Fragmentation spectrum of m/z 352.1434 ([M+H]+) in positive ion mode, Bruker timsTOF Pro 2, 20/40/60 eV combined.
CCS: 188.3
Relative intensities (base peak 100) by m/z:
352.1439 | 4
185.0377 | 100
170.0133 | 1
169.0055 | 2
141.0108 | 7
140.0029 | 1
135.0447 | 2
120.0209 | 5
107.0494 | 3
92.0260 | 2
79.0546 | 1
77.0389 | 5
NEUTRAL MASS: 351.1350
FORMULA: C17H22ClN3O3
NAME: N-[(3-chloro-4,5-dimethoxyphenyl)methyl]-5-(cyclopentylmethyl)-1,3,4-oxadiazol-2-amine
SMILES: COc1cc(CNc2nnc(CC3CCCC3)o2)cc(Cl)c1OC
